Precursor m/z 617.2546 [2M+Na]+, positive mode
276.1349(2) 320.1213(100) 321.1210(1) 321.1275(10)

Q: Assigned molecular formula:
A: C13H19N3O5
Q: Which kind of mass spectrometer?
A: Bruker timsTOF Pro 2
Q: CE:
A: 20 eV
Q: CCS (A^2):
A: 223.8
